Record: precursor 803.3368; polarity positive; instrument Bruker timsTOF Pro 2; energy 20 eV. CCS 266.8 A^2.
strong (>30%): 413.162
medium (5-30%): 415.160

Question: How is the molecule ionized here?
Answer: [2M+Na]+
Question: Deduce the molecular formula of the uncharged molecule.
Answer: C19H26N4O3S
